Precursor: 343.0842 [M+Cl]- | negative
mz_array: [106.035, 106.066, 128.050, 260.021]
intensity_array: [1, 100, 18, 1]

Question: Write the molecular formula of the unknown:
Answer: C18H16N2O3
Question: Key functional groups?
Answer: carboxylic acid; amide; benzene ring; indole
Question: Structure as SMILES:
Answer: O=C(O)Cc1cccc(NC(=O)Cc2c[nH]c3ccccc23)c1
Question: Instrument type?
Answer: Bruker timsTOF Pro 2
Question: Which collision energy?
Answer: 60 eV
Question: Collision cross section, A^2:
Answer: 252.5
